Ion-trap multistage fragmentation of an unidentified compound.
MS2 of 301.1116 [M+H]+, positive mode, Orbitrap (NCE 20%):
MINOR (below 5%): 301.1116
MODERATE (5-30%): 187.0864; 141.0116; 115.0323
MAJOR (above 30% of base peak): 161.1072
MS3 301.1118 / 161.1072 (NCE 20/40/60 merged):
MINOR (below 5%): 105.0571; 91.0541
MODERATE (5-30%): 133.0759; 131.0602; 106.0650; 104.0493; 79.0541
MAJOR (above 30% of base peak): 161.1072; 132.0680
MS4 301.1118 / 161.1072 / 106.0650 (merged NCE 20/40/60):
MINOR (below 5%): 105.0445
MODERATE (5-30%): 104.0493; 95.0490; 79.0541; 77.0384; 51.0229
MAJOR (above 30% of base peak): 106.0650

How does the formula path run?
C15H17N4OS+, minus C5H4N2OS gives C10H13N2+, minus C3H5N gives C7H8N+
Formula: C15H16N4OS
Smiles: CCn1cc(NC(=O)Nc2nc(C)cs2)c2ccccc21
